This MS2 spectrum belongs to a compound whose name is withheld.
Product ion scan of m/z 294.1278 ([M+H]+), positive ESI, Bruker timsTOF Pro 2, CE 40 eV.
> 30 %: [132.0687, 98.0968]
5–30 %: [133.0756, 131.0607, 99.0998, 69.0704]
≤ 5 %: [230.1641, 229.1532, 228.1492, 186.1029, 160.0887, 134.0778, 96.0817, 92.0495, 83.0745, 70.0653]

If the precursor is [M+H]+, then M = 294.1278 - 1.0073 = 293.1205 Da.
Accurate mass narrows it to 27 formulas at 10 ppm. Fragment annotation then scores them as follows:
C12H13F2N7 +1.6 ppm, 90%
C14H19N3O2S +2.5 ppm, 95%
C12H24NO3PS -3.2 ppm, 95%
Tie-break: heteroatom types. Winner C14H19N3O2S (+2.5 ppm, RDBE 7); runner-up C12H24NO3PS needs more element kinds.
Interpretation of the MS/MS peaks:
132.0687 C8H8N2+, loss of C6H12NO2S
131.0607 C8H7N2+, loss of C6H13NO2S
98.0968 C6H12N+, loss of C8H8N2O2S
70.0653 C4H8N+, loss of C10H12N2O2S
69.0704 C5H9+, loss of C9H11N3O2S
The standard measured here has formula C14H19N3O2S and structure n1c(C)n(S(=O)(=O)N2CCC(C)CC2)c2ccccc12.
